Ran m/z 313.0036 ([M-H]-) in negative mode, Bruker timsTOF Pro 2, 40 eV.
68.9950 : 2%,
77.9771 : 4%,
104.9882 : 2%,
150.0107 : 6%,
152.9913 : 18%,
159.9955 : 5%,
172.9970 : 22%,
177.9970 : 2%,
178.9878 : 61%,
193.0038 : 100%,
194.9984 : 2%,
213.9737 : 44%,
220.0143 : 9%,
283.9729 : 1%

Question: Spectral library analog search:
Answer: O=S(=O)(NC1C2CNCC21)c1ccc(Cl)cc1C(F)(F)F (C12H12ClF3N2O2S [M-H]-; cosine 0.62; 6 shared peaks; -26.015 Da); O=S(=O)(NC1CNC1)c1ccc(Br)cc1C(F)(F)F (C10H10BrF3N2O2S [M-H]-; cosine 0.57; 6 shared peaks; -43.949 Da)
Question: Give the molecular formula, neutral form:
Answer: C10H10ClF3N2O2S
Question: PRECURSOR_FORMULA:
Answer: C10H9ClF3N2O2S-
Question: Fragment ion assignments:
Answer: 213.9737 C8H5ClNO2S-, 178.9878 C7H3ClF3-
Question: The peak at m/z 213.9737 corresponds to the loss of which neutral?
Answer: C2H4F3N
Question: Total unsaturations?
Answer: 5
Question: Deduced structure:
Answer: O=S(=O)(NC1CNC1)c1ccc(Cl)cc1C(F)(F)F
Question: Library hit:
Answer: N-(azetidin-3-yl)-4-chloro-2-(trifluoromethyl)benzene-1-sulfonamide
